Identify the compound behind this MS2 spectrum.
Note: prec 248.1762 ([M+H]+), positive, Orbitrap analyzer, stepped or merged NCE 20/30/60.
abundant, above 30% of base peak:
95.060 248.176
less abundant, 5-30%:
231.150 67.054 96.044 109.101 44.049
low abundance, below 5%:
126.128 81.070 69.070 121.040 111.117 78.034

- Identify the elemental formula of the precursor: C14H22N3O+
- Neutral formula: C14H21N3O
- Which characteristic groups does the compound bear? amide, primary amine, pyridine
- Structural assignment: CC(N)C1CCC(C(=O)Nc2ccncc2)CC1
- Compound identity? trans-4-[(1R)-1-aminoethyl]-N-pyridin-4-ylcyclohexane-1-carboxamide
